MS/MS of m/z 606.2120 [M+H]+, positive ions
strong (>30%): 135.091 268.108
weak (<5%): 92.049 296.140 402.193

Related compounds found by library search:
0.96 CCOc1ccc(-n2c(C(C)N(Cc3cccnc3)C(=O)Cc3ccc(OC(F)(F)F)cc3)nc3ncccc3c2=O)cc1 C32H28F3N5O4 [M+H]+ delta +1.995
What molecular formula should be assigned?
C32H27F4N5O3
Composition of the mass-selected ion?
C32H28F4N5O3+
Which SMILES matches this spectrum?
CCOc1ccc(-n2c(C(C)N(Cc3cccnc3)C(=O)Cc3ccc(F)c(C(F)(F)F)c3)nc3ncccc3c2=O)cc1
Which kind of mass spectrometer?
Orbitrap ID-X
Energy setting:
NCE 30
